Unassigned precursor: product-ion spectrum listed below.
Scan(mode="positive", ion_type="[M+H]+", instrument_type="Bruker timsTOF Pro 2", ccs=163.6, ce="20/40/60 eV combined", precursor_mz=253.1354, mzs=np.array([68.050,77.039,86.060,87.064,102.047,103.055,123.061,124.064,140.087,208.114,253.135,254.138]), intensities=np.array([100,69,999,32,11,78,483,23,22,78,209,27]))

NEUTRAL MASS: 252.1274
FRAGMENTS: 208.114 C12H15FNO+; 123.061 C8H8F+; 86.060 C4H8NO+; 77.039 C6H5+; 68.050 C4H6N+
DIAGNOSTIC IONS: 77.039 = phenyl
FORMULA: C13H17FN2O2
RDBE: 6
SMILES: Cc1ccc(CNC(=O)C2CC(O)CN2)cc1F
